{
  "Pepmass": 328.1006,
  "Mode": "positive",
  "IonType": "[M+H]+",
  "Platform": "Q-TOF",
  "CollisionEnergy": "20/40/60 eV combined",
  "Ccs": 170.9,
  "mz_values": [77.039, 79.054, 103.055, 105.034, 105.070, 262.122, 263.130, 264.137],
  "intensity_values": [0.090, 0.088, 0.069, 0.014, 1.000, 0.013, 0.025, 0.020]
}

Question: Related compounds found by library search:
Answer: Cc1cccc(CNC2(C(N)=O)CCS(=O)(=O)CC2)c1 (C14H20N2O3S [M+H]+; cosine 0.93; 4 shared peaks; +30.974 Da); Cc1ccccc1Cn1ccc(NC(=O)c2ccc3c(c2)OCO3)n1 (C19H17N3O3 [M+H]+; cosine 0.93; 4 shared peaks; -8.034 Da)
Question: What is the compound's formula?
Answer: C18H17NO3S
Question: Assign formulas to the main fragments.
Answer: 105.070 C8H9+, 103.055 C8H7+, 79.054 C6H7+, 77.039 C6H5+
Question: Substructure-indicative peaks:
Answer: 77.039 = phenyl
Question: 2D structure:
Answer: Cc1ccc(CS(=O)(=O)Cc2cc(-c3ccccc3)on2)cc1
